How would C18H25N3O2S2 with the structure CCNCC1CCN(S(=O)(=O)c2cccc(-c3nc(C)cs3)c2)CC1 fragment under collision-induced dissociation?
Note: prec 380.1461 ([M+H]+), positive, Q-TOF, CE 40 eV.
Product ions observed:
**below 5%** 96.081 [C6H10N+]; 97.089 [C6H11N+]; 238.000 [C10H8NO2S2+]
**5-30%** 267.027 [C11H11N2O2S2+]
**above 30% of base peak** 174.038 [C10H8NS+]; 335.089 [C16H19N2O2S2+]
